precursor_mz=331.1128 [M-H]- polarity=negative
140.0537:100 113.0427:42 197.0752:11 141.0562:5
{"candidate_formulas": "C10H20N8OS2 (-0.2 ppm), C11H26Cl2N4OS (-1.1 ppm), C17H20N2O3S (+1.8 ppm), C8H25N6O2PS2 (-5.2 ppm), C10H17FN8O2S (+6.5 ppm); 74 CHNOPSFCl formulas within 10 ppm", "formula": "C17H20N2O3S", "precursor_ion": "C17H19N2O3S-", "smiles": "CN(Cc1ccc(C(=O)O)cc1)C(=O)c1scnc1C(C)(C)C", "instrument": "Bruker timsTOF Pro 2", "collision_energy": "40 eV", "ccs": "192.1"}
